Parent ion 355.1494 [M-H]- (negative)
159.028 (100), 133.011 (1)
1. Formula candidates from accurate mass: C17H25FN2O3S (-0.9 ppm), C20H24N2O2S (+2.3 ppm), C25H21FO (-2.7 ppm), C13H25FN2O8 (-7.9 ppm); 71 CHNOPSFCl formulas within 10 ppm
2. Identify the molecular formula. C20H24N2O2S
3. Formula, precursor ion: C20H23N2O2S-
4. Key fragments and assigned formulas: 159.028 C10H7S-
5. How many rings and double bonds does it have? 10
6. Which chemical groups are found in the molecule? amide, lactam, benzene ring, thiophene
7. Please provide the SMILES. O=C1CCC(NC(=O)c2ccc(-c3ccccc3)s2)C(C(C)(C)C)N1
8. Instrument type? Bruker timsTOF Pro 2
9. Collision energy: 60 eV
10. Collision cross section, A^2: 194.0
